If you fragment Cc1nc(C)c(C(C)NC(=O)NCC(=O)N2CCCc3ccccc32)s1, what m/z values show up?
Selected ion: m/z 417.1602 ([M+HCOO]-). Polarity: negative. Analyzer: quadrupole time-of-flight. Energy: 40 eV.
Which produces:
large at m/z 238.066 [C10H12N3O2S-].
medium at m/z 99.020 [C3H3N2O2-],132.082 [C9H10N-].
small at m/z 125.036 [C5H5N2O2-],140.018.
Collision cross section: 194.8
